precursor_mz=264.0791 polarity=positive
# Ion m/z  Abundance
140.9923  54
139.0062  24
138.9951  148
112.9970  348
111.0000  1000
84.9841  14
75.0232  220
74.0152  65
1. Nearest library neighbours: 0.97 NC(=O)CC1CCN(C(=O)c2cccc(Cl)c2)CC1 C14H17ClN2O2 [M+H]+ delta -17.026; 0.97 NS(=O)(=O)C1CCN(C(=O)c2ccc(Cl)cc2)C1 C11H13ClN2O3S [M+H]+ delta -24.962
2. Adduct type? [M+H-NH3]+
3. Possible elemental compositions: C14H17ClN2O2 (+1.8 ppm), C8H12N10S (+5.9 ppm), C12H21FO2S2 (+6.0 ppm), C9H17FN4O3S (-7.7 ppm); 30 CHNOPSFCl formulas within 10 ppm
4. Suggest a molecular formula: C14H17ClN2O2
5. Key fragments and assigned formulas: 138.9951 C7H4ClO+; 111.0000 C6H4Cl+; 75.0232 C6H3+
6. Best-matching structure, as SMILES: C(=O)(c1cccc(Cl)c1)N1CCCCC1CC(N)=O
7. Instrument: Bruker timsTOF Pro 2
8. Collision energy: 60 eV
9. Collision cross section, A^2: 157.2
